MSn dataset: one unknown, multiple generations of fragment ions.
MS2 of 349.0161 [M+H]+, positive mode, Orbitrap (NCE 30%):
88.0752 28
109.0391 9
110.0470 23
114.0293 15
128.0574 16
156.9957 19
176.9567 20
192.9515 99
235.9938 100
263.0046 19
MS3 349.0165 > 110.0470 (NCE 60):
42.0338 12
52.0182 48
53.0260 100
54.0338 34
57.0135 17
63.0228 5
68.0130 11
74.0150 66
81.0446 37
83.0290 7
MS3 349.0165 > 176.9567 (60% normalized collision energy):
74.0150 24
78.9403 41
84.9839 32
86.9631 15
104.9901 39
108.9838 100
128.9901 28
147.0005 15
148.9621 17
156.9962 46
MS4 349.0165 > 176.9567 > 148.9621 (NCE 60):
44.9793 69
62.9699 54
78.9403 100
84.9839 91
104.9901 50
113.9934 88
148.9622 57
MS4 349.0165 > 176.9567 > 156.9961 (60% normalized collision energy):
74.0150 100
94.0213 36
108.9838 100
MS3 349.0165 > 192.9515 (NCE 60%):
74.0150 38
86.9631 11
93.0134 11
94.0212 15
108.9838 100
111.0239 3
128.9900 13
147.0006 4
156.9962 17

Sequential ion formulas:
C11H11ClFN4O4S+ -(C5H8N4O3)-> C6H3ClFOS+ -(CO)-> C5H3ClFS+
1. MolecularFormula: C11H10ClFN4O4S
2. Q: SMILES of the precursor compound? O=C(O)c1cn(CCNS(=O)(=O)c2ccc(F)c(Cl)c2)nn1
